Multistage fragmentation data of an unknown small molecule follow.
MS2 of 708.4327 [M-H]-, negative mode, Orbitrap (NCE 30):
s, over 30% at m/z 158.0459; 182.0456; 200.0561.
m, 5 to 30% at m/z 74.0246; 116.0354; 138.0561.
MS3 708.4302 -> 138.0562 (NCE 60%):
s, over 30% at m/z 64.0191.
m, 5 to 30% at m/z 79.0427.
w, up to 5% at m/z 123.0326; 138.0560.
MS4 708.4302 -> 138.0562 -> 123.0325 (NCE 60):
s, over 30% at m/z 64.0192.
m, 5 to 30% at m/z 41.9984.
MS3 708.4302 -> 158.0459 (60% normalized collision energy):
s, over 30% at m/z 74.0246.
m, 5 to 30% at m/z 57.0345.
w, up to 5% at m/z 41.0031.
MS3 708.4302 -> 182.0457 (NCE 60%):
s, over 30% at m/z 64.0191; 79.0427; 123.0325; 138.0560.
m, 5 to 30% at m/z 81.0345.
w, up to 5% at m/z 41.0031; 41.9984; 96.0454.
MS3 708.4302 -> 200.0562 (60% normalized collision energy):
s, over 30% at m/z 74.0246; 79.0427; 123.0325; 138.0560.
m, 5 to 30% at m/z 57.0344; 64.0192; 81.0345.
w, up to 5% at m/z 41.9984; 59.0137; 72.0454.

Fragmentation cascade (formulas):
C38H62NO11- -(C31H54O9)-> C7H8NO2- -(CH3)-> C6H5NO2-
C38H62NO11- -(C32H54O7)-> C6H8NO4-
C38H62NO11- -(C30H54O7)-> C8H8NO4-
C38H62NO11- -(C30H52O6)-> C8H10NO5-
FORMULA: C38H63NO11
CLASS: Triterpenoids
NP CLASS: Terpenoids > Triterpenoids
SMILES: CC(O)(CC(=O)NCC(=O)O)CC(=O)OC1C(O)CC2(C)C3=C(CCC2C1(C)C)C1(C)CCC(C(CO)CCC(O)C(C)(C)O)C1(C)C(O)C3
NAME: Fasciculic acid C
